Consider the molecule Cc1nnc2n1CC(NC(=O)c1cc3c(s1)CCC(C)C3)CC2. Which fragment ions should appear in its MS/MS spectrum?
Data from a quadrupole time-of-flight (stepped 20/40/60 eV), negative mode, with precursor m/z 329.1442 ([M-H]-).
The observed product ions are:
strong (>30%): 329.1452 [C17H21N4OS-] 151.0588 [C9H11S-]
medium (5-30%): 177.0786 [C8H9N4O-] 109.0120 [C6H5S-]
weak (<5%): 134.0731 [C7H8N3-] 97.0119 [C5H5S-]
CCS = 191.4
